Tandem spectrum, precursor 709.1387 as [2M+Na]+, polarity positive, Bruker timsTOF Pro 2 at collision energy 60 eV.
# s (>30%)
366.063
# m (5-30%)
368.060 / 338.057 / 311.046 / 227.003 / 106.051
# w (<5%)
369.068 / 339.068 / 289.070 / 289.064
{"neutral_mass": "343.0739", "formula": "C15H13N5O3S", "smiles": "Cc1c(NC(=O)c2csc(-c3ccc4c(c3)OCO4)n2)nnn1C"}
